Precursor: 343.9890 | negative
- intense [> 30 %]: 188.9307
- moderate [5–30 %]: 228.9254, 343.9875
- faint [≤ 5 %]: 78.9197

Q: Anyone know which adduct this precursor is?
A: [M-H]-
Q: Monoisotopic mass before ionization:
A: 344.9960
Q: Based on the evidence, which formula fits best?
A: C11H12BrN3O5
Q: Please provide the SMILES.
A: O=C(O)C1CCCN1C(=O)Cn1cc(Br)c(=O)[nH]c1=O
Q: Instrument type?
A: Bruker timsTOF Pro 2
Q: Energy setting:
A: 20 eV
Q: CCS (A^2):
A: 167.0
